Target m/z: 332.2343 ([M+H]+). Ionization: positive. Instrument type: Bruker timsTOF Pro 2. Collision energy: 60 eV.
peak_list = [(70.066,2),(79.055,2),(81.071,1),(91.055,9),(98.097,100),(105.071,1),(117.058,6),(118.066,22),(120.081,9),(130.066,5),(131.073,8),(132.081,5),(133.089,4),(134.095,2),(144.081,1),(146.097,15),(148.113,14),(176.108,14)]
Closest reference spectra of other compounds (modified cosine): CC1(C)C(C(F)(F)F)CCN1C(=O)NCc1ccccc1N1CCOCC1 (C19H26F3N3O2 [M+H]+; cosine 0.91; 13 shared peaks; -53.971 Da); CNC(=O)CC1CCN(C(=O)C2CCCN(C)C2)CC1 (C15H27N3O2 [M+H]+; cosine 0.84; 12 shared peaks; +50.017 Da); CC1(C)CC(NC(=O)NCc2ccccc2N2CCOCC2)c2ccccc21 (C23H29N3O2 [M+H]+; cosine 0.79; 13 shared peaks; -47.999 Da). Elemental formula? C19H29N3O2. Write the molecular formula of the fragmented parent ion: C19H30N3O2+. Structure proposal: CN(Cc1ccccc1N1CCOCC1)C(=O)C1(C)CCCCN1.
